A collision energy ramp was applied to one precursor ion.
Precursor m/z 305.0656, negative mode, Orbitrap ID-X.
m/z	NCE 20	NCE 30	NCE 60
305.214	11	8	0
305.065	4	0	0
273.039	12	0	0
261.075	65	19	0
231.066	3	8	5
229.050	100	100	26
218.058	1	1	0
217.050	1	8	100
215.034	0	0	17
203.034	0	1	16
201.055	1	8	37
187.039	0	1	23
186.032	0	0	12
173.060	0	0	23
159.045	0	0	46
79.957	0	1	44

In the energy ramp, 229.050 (C13H9O4-) starts as the base peak and 217.050 (C12H9O4-) ends as it.
In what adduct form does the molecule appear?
[M-H]-
Which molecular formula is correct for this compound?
C15H14O7
Top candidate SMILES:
COC(C=Cc1c(O)cc2cc(C)oc(=O)c2c1O)C(=O)O
Any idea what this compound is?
4-(6,8-Dihydroxy-3-methyl-1-oxo-1H-isochromen-7-yl)-2-methoxybut-3-enoic acid
